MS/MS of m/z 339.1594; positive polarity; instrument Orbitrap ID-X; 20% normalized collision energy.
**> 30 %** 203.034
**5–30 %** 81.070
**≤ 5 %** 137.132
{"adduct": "[M+H]+", "formula": "C21H22O4", "groups": "benzene ring; furan; prenyl", "smiles": "CC(C)=CCCC(C)=CCOc1c2ccoc2cc2oc(=O)ccc12", "name": "Bergamottin", "reported_from": "Tetradium daniellii, Glehnia littoralis, Citrus hystrix and 6 more"}
